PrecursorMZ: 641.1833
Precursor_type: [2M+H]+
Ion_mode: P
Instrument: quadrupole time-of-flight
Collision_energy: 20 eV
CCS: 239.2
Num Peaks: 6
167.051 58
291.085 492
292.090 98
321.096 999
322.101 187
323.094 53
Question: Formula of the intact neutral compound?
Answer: C17H17FO3S
Question: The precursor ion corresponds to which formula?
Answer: C34H35F2O6S2+
Question: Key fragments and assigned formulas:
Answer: 321.096 C17H18FO3S+; 291.085 C16H16FO2S+
Question: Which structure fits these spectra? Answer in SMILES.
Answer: O=S(CCc1ccccc1)Cc1cc(F)cc2c1OCOC2
Question: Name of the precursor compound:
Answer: 6-fluoro-8-[(2-phenylethanesulfinyl)methyl]-2,4-dihydro-1,3-benzodioxine
